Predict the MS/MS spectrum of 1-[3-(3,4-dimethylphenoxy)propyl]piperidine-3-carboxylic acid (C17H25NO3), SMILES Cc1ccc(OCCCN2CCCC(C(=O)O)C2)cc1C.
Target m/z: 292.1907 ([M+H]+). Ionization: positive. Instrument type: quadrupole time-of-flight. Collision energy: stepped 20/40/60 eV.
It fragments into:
98.0967|7
99.0444|13
105.0703|8
135.0809|8
142.0867|58
163.1123|5
170.1182|19
292.1916|100
